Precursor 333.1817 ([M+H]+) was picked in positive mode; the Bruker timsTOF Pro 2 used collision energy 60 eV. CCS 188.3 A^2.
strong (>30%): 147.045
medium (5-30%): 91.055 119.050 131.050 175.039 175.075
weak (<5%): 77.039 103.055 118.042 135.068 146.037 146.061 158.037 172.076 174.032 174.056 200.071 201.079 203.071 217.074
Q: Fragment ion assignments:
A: 147.045 C9H7O2+; 119.050 C8H7O+; 91.055 C7H7+
Q: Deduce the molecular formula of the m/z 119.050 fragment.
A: C8H7O+
Q: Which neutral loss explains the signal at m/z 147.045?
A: C9H18N2O2
Q: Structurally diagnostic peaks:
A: 91.055 = benzyl/tropylium
Q: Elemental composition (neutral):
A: C18H24N2O4
Q: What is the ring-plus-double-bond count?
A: 8
Q: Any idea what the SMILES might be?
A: C1CN(CCNC(=O)C2=Cc3cc(OCC)ccc3OC2)CCO1
